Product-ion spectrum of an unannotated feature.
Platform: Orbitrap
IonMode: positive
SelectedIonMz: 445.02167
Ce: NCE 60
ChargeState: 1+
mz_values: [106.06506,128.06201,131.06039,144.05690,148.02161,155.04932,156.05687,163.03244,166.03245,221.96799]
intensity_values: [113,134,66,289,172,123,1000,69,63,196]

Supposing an [M+H]+ ion, M works out to 445.02167 - 1.0073 = 444.0144 Da.
The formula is C20H17BrN2O3S (+0.2 ppm, RDBE 13).
Formulas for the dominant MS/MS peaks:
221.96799 C10H7BrO+, loss of C10H11N2O2S
166.03245 C8H8NOS+, loss of C12H10BrNO2
163.03244 C8H7N2S+, loss of C12H11BrO3
156.05687 C11H8O+, loss of C9H10BrN2O2S
155.04932 C11H7O+, loss of C9H11BrN2O2S
148.02161 C8H6NS+, loss of C12H12BrNO3
144.05690 C10H8O+, loss of C10H10BrN2O2S
128.06201 C10H8+, loss of C10H10BrN2O3S
106.06506 C7H8N+, loss of C13H10BrNO3S
Here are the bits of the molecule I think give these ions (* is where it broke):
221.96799 *Oc1ccc2ccccc2c1Br
166.03245 *C(=S)Nc1cccc(CO)c1
163.03244 *Cc1cccc(NC(=S)N*)c1
156.05687 *COc1ccc2ccccc2c1*
The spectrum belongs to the C20H17BrN2O3S compound O=C(COc1ccc2ccccc2c1Br)NC(=S)Nc1cccc(CO)c1.
